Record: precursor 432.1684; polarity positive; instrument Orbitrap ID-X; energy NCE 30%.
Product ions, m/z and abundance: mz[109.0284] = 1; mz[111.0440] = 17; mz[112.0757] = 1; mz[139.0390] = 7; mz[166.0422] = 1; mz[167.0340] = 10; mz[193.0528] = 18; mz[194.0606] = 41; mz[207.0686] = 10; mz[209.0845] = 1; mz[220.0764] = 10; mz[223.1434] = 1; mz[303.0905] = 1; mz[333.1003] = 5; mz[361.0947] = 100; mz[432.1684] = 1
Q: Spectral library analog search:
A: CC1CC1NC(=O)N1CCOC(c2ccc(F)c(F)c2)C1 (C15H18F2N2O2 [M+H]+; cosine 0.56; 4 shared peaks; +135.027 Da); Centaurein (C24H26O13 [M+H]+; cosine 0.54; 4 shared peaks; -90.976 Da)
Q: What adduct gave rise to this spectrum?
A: [M+H]+
Q: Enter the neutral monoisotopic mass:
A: 431.1612
Q: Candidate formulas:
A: C22H26ClN3O4 (-0.1 ppm), C26H20F3N3 (+0.4 ppm), C19H27ClFN3O5 (-2.8 ppm), C17H26ClF4N3O3 (+2.9 ppm); 80 CHNOPSFCl formulas within 5 ppm
Q: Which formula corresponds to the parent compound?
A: C22H26ClN3O4
Q: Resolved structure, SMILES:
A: O(CC(=O)N1CCCC1)c1coc(CN2CCN(c3cccc(Cl)c3)CC2)cc1=O
